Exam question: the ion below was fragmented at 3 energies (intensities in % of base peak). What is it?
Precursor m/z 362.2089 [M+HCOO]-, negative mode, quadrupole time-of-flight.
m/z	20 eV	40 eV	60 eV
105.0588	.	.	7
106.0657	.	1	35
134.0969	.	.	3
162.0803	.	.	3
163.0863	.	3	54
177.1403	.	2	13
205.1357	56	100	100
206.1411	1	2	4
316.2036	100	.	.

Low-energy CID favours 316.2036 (C18H26N3O2-), whereas high-energy CID favours 205.1357 (C12H17N2O-).
Formula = C18H27N3O2
Smiles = Cc1ccc(NC(=O)NC2CCCC2)cc1C(=O)N(C)C(C)C
